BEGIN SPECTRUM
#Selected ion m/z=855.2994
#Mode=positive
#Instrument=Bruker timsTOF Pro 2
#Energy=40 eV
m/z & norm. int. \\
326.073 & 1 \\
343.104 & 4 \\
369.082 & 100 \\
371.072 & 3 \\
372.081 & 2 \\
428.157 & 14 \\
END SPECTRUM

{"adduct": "[2M+H]+", "neutral_mass": "427.1478", "formula": "C21H22FN5O2S", "precursor_ion": "C42H45F2N10O4S2+", "rdbe": "13"}
